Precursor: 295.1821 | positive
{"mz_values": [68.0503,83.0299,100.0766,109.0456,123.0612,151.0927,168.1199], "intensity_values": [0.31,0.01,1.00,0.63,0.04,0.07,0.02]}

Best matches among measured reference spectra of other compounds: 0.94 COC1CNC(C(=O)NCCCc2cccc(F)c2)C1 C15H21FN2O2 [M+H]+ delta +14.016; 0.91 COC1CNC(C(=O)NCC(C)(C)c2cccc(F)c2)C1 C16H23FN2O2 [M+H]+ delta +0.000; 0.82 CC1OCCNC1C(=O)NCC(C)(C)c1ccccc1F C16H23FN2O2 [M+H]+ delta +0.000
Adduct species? [M+H]+
Monoisotopic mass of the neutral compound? 294.1744
Formulas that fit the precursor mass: C16H23FN2O2 (+1.6 ppm), C15H28ClFO2 (-4.6 ppm), C16H26N2OS (-6.0 ppm), C14H22F4N2 (+9.9 ppm); 14 CHNOPSFCl formulas within 10 ppm
State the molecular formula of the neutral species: C16H23FN2O2
Report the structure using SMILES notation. COC1CNC(C(=O)NCC(C)(C)c2ccccc2F)C1
Which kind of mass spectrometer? Bruker timsTOF Pro 2
Collision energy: 40 eV
Collision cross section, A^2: 170.4
